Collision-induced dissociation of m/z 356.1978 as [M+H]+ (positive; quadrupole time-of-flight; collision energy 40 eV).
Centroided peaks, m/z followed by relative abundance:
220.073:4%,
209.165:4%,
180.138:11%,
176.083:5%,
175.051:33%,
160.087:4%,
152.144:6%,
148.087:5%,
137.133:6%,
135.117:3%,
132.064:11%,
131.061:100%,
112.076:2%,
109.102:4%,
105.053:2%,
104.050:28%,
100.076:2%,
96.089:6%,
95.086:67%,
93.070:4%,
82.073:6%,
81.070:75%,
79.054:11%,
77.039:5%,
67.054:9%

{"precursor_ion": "C20H26N3O3+", "formula": "C20H25N3O3", "rdbe": "10", "smiles": "CC1CCN(C(=O)COc2nnc(-c3ccccc3)o2)C2CCCCC12"}
